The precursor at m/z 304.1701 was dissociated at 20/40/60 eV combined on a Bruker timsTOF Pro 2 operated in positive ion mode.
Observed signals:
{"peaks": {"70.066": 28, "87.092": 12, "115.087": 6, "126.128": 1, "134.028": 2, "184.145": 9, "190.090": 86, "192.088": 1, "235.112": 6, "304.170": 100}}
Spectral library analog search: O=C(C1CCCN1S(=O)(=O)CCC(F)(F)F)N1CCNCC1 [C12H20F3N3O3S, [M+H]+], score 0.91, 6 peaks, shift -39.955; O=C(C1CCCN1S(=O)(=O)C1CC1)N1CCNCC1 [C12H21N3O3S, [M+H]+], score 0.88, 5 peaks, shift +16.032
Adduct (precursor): [M+H]+
What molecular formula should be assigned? C13H25N3O3S
Assigned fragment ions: 235.112 C9H19N2O3S+, 190.090 C8H16NO2S+, 184.145 C9H18N3O+, 87.092 C4H11N2+, 70.066 C4H8N+
Which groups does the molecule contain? amide, secondary amine, sulfonamide, piperazine, pyrrolidine
Assigned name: 1-[1-(2-methylpropanesulfonyl)pyrrolidine-2-carbonyl]piperazine
Give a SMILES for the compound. CC(C)CS(=O)(=O)N1CCCC1C(=O)N1CCNCC1
